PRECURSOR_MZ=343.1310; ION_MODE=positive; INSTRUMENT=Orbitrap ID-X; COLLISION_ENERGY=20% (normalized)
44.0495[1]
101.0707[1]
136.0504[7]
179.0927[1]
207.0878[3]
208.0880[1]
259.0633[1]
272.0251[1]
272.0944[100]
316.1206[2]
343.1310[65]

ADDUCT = [M+H]+
CANDIDATE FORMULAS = C16H15FN6O2 (-1.0 ppm), C18H27ClS2 (-1.6 ppm), C18H19ClN4O (-3.0 ppm), C12H24Cl2N4O3 (+3.4 ppm), C10H21Cl2FN8 (-3.8 ppm); 39 CHNOPSFCl formulas within 5 ppm
FORMULA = C16H15FN6O2
FRAGMENTS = 272.0944 C13H11FN5O+
RDBE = 12
SMILES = CNC(=O)CN(C)c1ncncc1-c1nc(-c2ccccc2F)no1
